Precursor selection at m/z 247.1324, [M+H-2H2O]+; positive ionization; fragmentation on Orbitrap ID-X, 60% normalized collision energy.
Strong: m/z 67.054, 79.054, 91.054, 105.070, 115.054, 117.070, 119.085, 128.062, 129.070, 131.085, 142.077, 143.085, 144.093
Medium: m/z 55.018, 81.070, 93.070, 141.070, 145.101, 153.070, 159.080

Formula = C15H22O5
Smiles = C1(CCC(=O)O)C(C)CCC2C(=C)C(=O)OC2C1(C)O
